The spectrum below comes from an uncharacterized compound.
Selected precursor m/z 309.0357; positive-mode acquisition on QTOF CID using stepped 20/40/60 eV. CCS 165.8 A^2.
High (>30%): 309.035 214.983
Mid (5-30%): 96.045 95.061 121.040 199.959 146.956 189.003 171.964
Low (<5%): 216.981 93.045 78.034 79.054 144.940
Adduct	[M+H]+
Neutral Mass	308.0273
Precursor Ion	C12H14BrN4O+
Fragments	214.983 C7H8BrN2O+, 199.959 C6H5BrN2O+, 146.956 C3H4BrN2+, 121.040 C6H5N2O+, 95.061 C5H7N2+
Formula	C12H13BrN4O
Rdbe	8
Groups	amide, pyridine, pyrazole, aryl bromide
Smiles	CC(C)c1n[nH]c(C(=O)Nc2ccncc2)c1Br
Name	4-bromo-3-(propan-2-yl)-N-(pyridin-4-yl)-1H-pyrazole-5-carboxamide
